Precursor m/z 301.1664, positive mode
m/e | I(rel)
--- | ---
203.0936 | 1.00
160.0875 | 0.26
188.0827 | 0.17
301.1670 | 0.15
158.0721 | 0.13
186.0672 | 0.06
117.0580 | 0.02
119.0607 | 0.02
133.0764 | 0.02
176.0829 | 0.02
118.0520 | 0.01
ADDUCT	[M+H]+
NEUTRAL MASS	300.1586
FORMULA	C16H20N4O2
PRECURSOR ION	C16H21N4O2+
FRAGMENTS	203.0936 C10H11N4O+, 188.0827 C10H10N3O+, 186.0672 C10H8N3O+, 160.0875 C9H10N3+, 158.0721 C9H8N3+
GROUPS	amide, alcohol, pyridine, pyrazole
SMILES	C(=O)(NC1CCC(O)CC1)c1cncc(-c2cnn(C)c2)c1
NAME	5-(1-methyl-1H-pyrazol-4-yl)-N-[(1r,4r)-4-hydroxycyclohexyl]pyridine-3-carboxamide
INSTRUMENT	Bruker timsTOF Pro 2
COLLISION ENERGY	40 eV
CCS	185.5
